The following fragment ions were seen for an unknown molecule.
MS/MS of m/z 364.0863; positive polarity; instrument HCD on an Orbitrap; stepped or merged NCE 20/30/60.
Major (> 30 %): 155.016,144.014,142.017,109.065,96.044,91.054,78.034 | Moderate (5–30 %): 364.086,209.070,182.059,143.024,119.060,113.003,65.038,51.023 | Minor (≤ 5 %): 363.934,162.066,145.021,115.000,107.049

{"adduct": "[M+H]+", "formula": "C18H13N5O2S", "smiles": "Cc1ccccc1S(=O)(=O)Nc1nc2nc3ccccc3n2cc1C#N", "name": "N-(3-cyanopyrimido[1,2-a]benzimidazol-2-yl)-2-methylbenzenesulfonamide"}
